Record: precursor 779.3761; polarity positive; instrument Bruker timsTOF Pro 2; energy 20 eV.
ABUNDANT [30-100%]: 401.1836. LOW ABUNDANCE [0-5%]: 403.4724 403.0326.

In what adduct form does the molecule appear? [2M+Na]+. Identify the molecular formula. C23H26N2O3. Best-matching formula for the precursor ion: C46H52N4NaO6+.
